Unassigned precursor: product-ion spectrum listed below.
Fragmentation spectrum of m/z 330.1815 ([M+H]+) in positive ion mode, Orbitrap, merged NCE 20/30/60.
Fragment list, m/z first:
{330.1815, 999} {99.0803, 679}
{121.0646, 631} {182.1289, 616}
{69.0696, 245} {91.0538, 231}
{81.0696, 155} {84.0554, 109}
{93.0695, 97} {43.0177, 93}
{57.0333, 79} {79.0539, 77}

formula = C18H23N3O3
smiles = COc1ccccc1CC(=O)Nc1cnn(CC2CCOCC2)c1
